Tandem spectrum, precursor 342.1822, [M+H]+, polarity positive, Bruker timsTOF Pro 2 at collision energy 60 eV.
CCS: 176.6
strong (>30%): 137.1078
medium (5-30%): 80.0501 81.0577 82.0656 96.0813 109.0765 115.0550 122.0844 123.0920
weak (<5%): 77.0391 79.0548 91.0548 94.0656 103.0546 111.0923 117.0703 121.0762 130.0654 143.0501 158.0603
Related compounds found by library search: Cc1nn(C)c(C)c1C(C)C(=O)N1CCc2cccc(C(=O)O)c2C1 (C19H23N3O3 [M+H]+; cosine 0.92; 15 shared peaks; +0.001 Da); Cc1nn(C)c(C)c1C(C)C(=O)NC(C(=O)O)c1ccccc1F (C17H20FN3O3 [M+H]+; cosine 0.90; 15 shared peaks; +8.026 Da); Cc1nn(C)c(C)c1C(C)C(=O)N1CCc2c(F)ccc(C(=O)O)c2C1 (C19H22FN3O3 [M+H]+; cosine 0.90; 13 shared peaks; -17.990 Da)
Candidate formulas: C19H23N3O3 (+2.9 ppm), C13H25F2N3O5 (-3.8 ppm), C16H27ClF3NO (+4.7 ppm), C13H24N7O2P (+5.9 ppm); 41 CHNOPSFCl formulas within 10 ppm
So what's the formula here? C19H23N3O3
Product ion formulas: 137.1078 C8H13N2+, 123.0920 C7H11N2+, 82.0656 C5H8N+
Structure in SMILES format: Cc1nn(C)c(C)c1C(C)C(=O)N1CCc2c(cccc2C(=O)O)C1
